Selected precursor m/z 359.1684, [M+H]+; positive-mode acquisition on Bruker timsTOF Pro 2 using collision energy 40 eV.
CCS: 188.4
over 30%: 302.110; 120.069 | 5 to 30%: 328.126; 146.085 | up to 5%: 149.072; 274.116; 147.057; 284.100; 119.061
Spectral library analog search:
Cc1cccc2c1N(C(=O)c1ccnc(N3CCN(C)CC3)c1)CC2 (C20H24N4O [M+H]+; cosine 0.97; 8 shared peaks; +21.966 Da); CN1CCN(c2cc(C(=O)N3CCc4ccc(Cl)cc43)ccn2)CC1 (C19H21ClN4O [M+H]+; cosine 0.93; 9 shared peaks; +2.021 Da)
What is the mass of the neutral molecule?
358.1605
Which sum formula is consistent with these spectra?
C19H20F2N4O
Product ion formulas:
328.126 C18H16F2N3O+; 302.110 C16H14F2N3O+; 149.072 C8H9N2O+
List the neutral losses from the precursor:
CH5N (methylamine) to 328.126
Substructure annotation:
amide, tertiary amine, benzene ring, pyridine, piperazine, aryl fluoride
Candidate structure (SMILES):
CN1CCN(c2cc(C(=O)N3CCc4c(F)cc(F)cc43)ccn2)CC1
